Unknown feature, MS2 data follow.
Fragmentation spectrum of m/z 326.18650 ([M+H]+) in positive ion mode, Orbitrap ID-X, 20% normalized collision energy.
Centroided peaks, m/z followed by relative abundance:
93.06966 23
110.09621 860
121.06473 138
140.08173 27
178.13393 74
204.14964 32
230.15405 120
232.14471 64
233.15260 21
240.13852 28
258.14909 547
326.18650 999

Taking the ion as [M+H]+, the neutral mass is 326.18650 - 1.0073 = 325.1792 Da.
Tolerance 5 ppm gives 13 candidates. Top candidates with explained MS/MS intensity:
C10H25FN7O2P +0.3 ppm, 89%
C19H23N3O2 +0.6 ppm, 100%
C9H21F2N9O2 +1.8 ppm, 93%
C19H23N3O2 was retained as the molecular formula: +0.6 ppm, RDBE 10, best fragment agreement.
Here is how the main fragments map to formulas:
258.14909 C16H20NO2+, loss of C3H4N2
232.14471 C13H18N3O+, loss of C6H6O
230.15405 C15H20NO+, loss of C4H4N2O
204.14964 C12H18N3+, loss of C7H6O2
178.13393 C10H16N3+, loss of C9H8O2
121.06473 C8H9O+, loss of C11H15N3O
110.09621 C7H12N+, loss of C12H12N2O2
Q: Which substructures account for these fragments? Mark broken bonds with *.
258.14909 *C1CC2CCC(C1)N2C(=O)C(C)Oc1ccccc1
232.14471 *C(C)C(=O)N1C2CCC1CC(n1cccn1)C2
178.13393 *N1C2CCC1CC(n1cccn1)C2
121.06473 *C(C)Oc1ccccc1
Verdict: CC(Oc1ccccc1)C(=O)N1C2CCC1CC(n1cccn1)C2 (formula C19H23N3O2).
